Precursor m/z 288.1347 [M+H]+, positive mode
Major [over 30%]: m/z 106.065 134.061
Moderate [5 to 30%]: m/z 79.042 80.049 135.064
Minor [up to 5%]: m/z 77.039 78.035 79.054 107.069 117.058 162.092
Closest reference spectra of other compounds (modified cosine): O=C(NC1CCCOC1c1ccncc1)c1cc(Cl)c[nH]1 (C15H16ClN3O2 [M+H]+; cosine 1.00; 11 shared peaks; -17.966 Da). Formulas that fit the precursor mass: C8H17N9OS (-0.9 ppm), C15H17N3O3 (+1.5 ppm), C13H22NO4P (-4.3 ppm), C11H21F3NO2P (+4.3 ppm); 28 CHNOPSFCl formulas within 10 ppm. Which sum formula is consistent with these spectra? C15H17N3O3. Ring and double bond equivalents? 9. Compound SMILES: Cc1cc(C(=O)NC2CCCOC2c2ccncc2)no1. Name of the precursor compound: 5-methyl-N-[(2R,3S)-2-(pyridin-4-yl)oxan-3-yl]-1,2-oxazole-3-carboxamide. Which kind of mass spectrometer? Bruker timsTOF Pro 2. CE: 60 eV. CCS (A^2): 167.7.
